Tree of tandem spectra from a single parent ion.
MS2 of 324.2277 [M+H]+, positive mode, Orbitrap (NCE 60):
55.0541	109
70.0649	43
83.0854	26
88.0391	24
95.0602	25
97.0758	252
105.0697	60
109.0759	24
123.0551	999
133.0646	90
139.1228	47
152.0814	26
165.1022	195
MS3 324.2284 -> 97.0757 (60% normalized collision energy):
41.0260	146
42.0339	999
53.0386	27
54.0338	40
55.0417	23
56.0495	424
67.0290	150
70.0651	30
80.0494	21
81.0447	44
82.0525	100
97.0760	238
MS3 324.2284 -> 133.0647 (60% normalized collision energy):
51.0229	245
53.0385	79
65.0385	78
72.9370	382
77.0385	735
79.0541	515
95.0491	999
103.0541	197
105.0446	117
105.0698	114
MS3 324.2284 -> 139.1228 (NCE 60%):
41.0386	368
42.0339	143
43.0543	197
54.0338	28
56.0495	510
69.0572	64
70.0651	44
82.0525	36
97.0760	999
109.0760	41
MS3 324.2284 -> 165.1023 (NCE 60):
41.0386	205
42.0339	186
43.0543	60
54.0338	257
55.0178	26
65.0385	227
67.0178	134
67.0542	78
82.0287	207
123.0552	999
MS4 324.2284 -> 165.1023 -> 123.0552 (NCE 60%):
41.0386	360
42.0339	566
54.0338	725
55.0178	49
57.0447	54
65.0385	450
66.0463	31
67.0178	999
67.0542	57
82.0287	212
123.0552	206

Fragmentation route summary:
C17H30N3O3+ -(C12H21NO3)-> C5H9N2+
C17H30N3O3+ -(C9H15NO3)-> C8H15N2+
C17H30N3O3+ -(C8H17NO2)-> C9H13N2O+ -(C3H6)-> C6H7N2O+
1. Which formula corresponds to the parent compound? C17H29N3O3
2. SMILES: CCCn1nc(C)c(C(=O)NCC(CC)(CC)C(=O)OC)c1C
